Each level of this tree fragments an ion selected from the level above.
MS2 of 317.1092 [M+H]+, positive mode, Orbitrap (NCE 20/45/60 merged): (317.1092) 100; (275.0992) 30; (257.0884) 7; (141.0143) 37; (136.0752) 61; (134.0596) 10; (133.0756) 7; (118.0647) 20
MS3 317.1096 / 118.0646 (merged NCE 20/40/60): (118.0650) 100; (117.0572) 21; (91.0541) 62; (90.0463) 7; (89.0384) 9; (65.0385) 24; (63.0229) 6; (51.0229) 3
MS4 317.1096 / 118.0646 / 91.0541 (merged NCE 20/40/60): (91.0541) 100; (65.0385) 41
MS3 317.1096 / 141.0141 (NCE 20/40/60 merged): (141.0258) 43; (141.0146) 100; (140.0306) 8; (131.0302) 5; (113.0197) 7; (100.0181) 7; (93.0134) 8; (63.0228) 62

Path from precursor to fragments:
C17H15F2N2O2+, minus C9H7F2NO2 gives C8H8N+, minus CHN gives C7H7+
C17H15F2N2O2+, minus C10H12N2O gives C7H3F2O+
Question: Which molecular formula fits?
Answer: C17H14F2N2O2
Question: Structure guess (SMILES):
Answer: CC(=O)N1CCc2ccc(NC(=O)c3c(F)cccc3F)cc21
